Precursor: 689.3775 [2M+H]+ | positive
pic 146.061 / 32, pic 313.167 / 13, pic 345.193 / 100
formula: C18H24N4O3
fragments: 345.193 C18H25N4O3+; 313.167 C17H21N4O2+; 146.061 C9H8NO+
smiles: COCCN1C(=O)NC2CN(Cc3ccc(OC)c(C#N)c3)CCC21
instrument: Bruker timsTOF Pro 2
collision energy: stepped 20/40/60 eV
ccs: 249.1
